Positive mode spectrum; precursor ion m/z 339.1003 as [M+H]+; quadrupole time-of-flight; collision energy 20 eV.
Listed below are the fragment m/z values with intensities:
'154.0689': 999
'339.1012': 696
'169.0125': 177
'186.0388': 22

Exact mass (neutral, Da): 338.0923
Determine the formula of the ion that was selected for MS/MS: C16H20FN2OS2+
Fragment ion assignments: 169.0125 C8H6FOS+, 154.0689 C8H12NS+
What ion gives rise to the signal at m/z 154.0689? C8H12NS+
For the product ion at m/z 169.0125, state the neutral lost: C8H14N2S
What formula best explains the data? C16H19FN2OS2
Sum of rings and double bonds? 8
List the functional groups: amide; thioether; benzene ring; thiazole; aryl fluoride
Resolved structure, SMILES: CCc1nc(CCNC(=O)c2c(F)cccc2SC)sc1C
